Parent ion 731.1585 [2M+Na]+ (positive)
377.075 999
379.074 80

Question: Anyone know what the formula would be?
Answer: C16H16F2N2O3S
Question: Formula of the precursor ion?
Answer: C32H32F4N4NaO6S2+
Question: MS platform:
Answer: Bruker timsTOF Pro 2
Question: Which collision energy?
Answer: 20 eV
Question: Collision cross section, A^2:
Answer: 251.4
